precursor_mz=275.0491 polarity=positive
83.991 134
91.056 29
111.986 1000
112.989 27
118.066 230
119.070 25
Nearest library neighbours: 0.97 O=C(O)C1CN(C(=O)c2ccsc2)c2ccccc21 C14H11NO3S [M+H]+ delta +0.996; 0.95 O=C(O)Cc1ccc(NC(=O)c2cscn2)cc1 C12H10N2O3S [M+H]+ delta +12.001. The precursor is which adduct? [M+H]+. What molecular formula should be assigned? C13H10N2O3S. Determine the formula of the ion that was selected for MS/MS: C13H11N2O3S+. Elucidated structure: O=C(O)C1CN(C(=O)c2cscn2)c2ccccc21. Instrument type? Bruker timsTOF Pro 2. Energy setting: 40 eV. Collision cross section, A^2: 155.2.
